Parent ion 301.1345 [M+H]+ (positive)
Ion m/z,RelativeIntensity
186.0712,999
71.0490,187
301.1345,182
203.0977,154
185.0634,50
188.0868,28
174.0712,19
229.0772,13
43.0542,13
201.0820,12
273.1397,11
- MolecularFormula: C17H17FN2O2
- Propose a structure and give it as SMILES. O=C(NCc1cccnc1-c1ccc(F)cc1)C1CCCO1
- Record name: N-{[2-(4-FLUOROPHENYL)PYRIDIN-3-YL]METHYL}OXOLANE-2-CARBOXAMIDE
- Instrument: Orbitrap ID-X
- Which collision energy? NCE 45
